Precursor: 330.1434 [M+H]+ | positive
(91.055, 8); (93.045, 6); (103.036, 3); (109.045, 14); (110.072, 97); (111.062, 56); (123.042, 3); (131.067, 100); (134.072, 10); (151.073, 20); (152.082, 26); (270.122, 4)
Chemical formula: C15H18F3N3O2. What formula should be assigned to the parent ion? C15H19F3N3O2+. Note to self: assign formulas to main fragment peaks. 152.082 C7H10N3O+, 151.073 C7H10F3+, 134.072 C7H8N3+, 131.067 C7H9F2+, 110.072 C5H8N3+, 109.045 C7H6F+, 93.045 C5H5N2+, 91.055 C7H7+. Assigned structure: CC(=O)Nc1cccnc1NC(=O)C1CCCC(C(F)(F)F)C1. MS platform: Bruker timsTOF Pro 2. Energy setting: 40 eV. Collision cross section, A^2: 173.3.
